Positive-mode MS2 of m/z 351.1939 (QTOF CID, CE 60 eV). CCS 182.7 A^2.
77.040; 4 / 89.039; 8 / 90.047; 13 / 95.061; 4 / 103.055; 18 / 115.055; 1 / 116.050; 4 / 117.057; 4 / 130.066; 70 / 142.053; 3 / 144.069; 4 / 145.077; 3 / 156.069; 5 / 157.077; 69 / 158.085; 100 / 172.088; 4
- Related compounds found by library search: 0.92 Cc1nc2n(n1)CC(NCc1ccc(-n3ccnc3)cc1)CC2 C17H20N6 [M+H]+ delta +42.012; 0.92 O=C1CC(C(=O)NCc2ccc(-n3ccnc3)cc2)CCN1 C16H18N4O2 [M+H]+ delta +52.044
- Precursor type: [M+H]+
- Formulas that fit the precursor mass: C21H25F3O (+2.5 ppm), C19H22N6O (+3.2 ppm), C16H32ClN2O2P (-6.8 ppm); 41 CHNOPSFCl formulas within 10 ppm
- Anyone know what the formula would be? C19H22N6O
- Which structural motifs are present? lactam; secondary amine; benzene ring; imidazole; pyrazole
- 2D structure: Cn1nccc1C1NC(=O)CCC1NCc1ccc(-n2ccnc2)cc1
- Assigned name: (5R,6R)-5-({[4-(1H-imidazol-1-yl)phenyl]methyl}amino)-6-(1-methyl-1H-pyrazol-5-yl)piperidin-2-one
